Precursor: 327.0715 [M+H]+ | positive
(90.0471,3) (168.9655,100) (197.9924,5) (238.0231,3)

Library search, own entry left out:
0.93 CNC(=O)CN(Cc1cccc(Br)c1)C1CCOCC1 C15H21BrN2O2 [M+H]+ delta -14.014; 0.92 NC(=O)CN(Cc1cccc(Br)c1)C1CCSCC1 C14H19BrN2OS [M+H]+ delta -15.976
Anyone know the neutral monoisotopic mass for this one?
326.0630
Composition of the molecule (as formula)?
C14H19BrN2O2
Can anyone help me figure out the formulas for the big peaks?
197.9924 C8H9BrN+; 168.9655 C7H6Br+; 90.0471 C7H6+
Canonical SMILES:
NC(=O)CN(Cc1cccc(Br)c1)C1CCOCC1
Instrument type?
Bruker timsTOF Pro 2
Which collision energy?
40 eV
CCS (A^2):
167.4
